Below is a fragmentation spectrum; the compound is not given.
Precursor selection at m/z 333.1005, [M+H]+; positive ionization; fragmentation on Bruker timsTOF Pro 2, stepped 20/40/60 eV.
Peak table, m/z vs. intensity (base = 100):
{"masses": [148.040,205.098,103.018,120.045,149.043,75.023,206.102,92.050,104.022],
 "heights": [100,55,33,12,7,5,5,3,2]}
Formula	C17H17ClN2O3
Smiles	CC(CNC(=O)c1ccc(C(N)=O)cc1)Oc1ccccc1Cl
